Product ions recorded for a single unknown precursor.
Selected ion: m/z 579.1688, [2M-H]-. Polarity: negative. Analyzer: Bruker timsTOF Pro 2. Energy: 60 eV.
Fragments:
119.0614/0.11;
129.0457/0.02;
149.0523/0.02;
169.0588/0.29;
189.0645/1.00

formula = C12H13F3N2O3
smiles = N(CC(F)(F)F)c1cccc(NC(=O)C(C)C(=O)O)c1
